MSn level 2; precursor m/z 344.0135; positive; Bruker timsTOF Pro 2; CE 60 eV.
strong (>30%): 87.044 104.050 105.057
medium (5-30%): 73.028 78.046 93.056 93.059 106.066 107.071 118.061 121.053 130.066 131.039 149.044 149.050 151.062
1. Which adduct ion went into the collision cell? [M+H]+
2. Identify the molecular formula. C13H14BrNO5
3. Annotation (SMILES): Cc1c(NC(=O)C2COCCO2)cc(Br)cc1C(=O)O
